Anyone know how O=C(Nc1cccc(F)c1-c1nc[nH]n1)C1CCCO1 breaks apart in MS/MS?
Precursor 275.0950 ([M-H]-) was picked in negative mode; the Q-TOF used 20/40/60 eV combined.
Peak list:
strong (>30%): 275.0959 [C13H12FN4O2-] 177.0587 [C8H6FN4-]
medium (5-30%): 157.0523 [C8H5N4-] 115.0303
weak (<5%): 257.0844 [C13H10FN4O-] 187.0429 [C9H4FN4-]
Ion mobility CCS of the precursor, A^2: 157.9
